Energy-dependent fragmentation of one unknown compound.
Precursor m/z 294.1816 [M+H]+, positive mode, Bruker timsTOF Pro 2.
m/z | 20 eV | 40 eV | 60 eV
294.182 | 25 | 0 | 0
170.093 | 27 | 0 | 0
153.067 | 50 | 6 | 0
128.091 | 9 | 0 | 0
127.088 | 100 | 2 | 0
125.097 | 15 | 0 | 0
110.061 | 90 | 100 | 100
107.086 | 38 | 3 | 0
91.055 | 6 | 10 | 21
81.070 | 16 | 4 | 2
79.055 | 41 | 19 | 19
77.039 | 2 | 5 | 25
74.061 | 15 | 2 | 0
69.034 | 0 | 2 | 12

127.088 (C6H11N2O+) is most intense at low collision energy but is overtaken by 110.061 (C6H8NO+) at high collision energy.
1. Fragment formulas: 170.093 C7H12N3O2+; 153.067 C7H9N2O2+; 127.088 C6H11N2O+; 125.097 C8H13O+; 110.061 C6H8NO+; 107.086 C8H11+; 91.055 C7H7+; 81.070 C6H9+
2. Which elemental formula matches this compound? C15H23N3O3
3. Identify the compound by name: 1-(2-cyclopropyloxan-4-yl)-3-[(4,5-dimethyl-1,3-oxazol-2-yl)methyl]urea
4. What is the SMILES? Cc1nc(CNC(=O)NC2CCOC(C3CC3)C2)oc1C
